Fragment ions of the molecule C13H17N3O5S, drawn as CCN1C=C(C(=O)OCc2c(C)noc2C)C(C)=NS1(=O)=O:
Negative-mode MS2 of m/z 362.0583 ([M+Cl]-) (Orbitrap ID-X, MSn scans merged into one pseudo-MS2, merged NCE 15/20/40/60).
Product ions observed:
Mass	int	Ion
40.019	4.5	C2H2N-
63.962	10.9	O2S-
68.050	3.6	C4H6N-
77.965	2.5	NO2S-
94.054	3.6
109.077	4.5	C6H9N2-
125.072	4.5	C6H9N2O-
144.000	4.8
145.008	5.7	C4H5N2O2S-
173.039	100.0	C6H9N2O2S-
217.028	19.4
326.081	2.2	C13H16N3O5S-
